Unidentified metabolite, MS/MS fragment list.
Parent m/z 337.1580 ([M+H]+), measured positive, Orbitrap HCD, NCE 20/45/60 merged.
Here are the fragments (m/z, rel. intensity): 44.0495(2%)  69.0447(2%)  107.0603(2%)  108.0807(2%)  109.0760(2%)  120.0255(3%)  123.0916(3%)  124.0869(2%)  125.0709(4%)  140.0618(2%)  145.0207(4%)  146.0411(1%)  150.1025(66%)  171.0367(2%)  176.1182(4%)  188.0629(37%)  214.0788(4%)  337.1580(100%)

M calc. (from [M+H]+): 337.1580 - 1.0073 = 336.1507 Da
formula_candidates=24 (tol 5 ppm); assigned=C15H18F2N6O; error=-0.9 ppm; rdbe=9
Reading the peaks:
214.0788 C9H10F2N3O+, loss of C6H9N3
188.0629 C7H8F2N3O+, loss of C8H11N3
176.1182 C10H14N3+, loss of C5H5F2N3O
150.1025 C8H12N3+, loss of C7H7F2N3O
145.0207 C5H3F2N2O+, loss of C10H16N4
Substructures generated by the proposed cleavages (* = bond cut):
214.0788 *CCN(CC*)c1nc(C(F)F)cc(=O)[nH]1
176.1182 *CCN(CC*)c1nc(C)cc(C)n1
145.0207 *c1nc(C(F)F)cc(=O)[nH]1
The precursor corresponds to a C15H18F2N6O species with structure Cc1cc(C)nc(N2CCN(c3nc(C(F)F)cc(=O)[nH]3)CC2)n1.
